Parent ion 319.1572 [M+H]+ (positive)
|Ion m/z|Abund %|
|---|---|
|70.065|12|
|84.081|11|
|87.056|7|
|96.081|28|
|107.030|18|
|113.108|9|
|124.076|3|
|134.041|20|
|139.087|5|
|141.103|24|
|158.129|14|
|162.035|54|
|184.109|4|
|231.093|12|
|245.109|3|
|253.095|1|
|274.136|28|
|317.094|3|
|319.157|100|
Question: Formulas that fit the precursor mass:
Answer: C9H19FN10S (+0.1 ppm), C15H26O5S (-0.5 ppm), C16H19FN4O2 (+2.3 ppm), C11H22N6O3S (+7.9 ppm), C13H20F6N2 (-9.9 ppm); 38 CHNOPSFCl formulas within 10 ppm
Question: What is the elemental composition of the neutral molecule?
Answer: C16H19FN4O2
Question: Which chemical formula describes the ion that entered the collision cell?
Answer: C16H20FN4O2+
Question: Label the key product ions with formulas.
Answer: 274.136 C15H17FN3O+, 162.035 C9H5FNO+, 96.081 C6H10N+
Question: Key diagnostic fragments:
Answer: 84.081 = tetrahydropyridinium (piperidine type)
Question: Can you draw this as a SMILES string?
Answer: NC(=O)CN1CCC(NC(=O)c2cc3c(F)cccc3[nH]2)CC1
Question: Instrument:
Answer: Bruker timsTOF Pro 2
Question: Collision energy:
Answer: stepped 20/40/60 eV
Question: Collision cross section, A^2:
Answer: 180.2
